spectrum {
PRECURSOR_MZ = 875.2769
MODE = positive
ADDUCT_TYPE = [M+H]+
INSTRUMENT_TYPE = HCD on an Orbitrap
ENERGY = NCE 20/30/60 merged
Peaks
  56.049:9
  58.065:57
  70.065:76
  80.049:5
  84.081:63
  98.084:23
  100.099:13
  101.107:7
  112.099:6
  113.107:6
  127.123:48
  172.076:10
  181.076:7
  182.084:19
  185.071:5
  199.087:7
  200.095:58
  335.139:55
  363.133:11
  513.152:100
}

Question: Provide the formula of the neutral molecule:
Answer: C47H44ClFN6O6S
Question: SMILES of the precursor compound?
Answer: c1ccc(-c2nccc(COc3ccccc3CC(Oc3ncnc4sc(-c5ccc(F)cc5)c(-c5ccc(OCCN6CCN(C)CC6)c(Cl)c5C)c34)C(=O)O)n2)c(OC)c1
